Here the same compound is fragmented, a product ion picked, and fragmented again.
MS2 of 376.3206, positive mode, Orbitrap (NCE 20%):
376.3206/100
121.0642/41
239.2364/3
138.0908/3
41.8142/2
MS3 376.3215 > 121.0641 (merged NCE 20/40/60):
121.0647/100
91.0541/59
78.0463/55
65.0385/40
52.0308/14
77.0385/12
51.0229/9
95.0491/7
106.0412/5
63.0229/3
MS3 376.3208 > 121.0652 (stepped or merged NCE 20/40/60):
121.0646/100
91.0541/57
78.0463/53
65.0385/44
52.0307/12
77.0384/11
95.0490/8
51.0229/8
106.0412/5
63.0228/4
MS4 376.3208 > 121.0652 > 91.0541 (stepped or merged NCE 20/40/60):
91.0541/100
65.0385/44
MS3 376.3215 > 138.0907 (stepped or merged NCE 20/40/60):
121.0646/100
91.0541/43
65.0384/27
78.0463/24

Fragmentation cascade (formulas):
C24H42NO2+ -(C16H33NO)-> C8H9O+ -(CH2O)-> C7H7+
C24H42NO2+ -(C16H30O)-> C8H12NO+
Adduct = [M+H]+
Formula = C24H41NO2
Class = Phenol ethers
Np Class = Fatty acids > Fatty amides > N-acyl amines
Smiles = CCCCCCCCCCCCCCCC(=O)NCc1cccc(OC)c1
Name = N-(3-Methoxybenzyl)palmitamide
